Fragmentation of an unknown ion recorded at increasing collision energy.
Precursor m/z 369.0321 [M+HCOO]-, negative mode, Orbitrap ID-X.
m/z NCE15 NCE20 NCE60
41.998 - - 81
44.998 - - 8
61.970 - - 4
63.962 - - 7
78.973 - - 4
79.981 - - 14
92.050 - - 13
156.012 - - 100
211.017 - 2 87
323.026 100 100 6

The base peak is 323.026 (C14H12ClN2O3S-) when the collision energy is low and 156.012 (C6H6NO2S-) when it is high.
1. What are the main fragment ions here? 323.026 C14H12ClN2O3S-, 156.012 C6H6NO2S-, 92.050 C6H6N-, 79.981 H2NO2S-, 41.998 CNO-
2. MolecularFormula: C14H13ClN2O3S
3. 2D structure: NS(=O)(=O)c1ccc(CNC(=O)c2ccccc2Cl)cc1
